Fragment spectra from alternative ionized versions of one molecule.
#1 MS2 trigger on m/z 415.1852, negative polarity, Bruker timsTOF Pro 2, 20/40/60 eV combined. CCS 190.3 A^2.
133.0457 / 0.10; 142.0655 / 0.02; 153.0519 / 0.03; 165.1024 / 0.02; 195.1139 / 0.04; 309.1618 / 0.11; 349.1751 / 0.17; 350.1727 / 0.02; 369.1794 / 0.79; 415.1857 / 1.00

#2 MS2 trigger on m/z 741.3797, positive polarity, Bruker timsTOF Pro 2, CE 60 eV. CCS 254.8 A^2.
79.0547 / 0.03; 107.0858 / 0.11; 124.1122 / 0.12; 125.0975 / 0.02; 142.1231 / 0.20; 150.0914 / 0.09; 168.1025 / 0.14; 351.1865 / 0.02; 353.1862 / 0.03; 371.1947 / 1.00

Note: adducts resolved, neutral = 370.1870 from 415.1852 as [M+HCOO]-, 370.1862 from 741.3797 as [2M+H]+.
1. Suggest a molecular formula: C19H25F3N2O2
2. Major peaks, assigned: from the [2M+H]+ precursor, 371.1947 C19H26F3N2O2+; 168.1025 C9H14NO2+; 142.1231 C8H16NO+; 124.1122 C8H14N+; 107.0858 C8H11+
3. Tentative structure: O=C(NCC(Cc1ccccc1)C(F)(F)F)N1CC2CCC1C(CO)C2
